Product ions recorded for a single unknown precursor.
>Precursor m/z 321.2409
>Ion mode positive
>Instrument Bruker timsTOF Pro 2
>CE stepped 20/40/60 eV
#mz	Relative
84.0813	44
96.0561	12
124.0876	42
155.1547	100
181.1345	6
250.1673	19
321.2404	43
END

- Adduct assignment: [M+H]+
- Mass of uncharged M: 320.2325
- What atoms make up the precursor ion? C16H29N6O+
- Give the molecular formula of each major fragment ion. 250.1673 C12H20N5O+; 155.1547 C9H19N2+; 124.0876 C6H10N3+; 96.0561 C4H6N3+; 84.0813 C5H10N+
- Calculated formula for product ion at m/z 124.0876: C6H10N3+
- Neutral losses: C4H9N (pyrrolidine) to 250.1673
- What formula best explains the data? C16H28N6O
- How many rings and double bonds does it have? 6
- Detected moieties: tertiary amine, urea, pyrrolidine
- Identify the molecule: N-[(2-ethyl-5-methyl-2H-1,2,3-triazol-4-yl)methyl]-2-[(pyrrolidin-1-yl)methyl]pyrrolidine-1-carboxamide
- Candidate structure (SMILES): C(C)n1nc(C)c(CNC(=O)N2CCCC2CN2CCCC2)n1
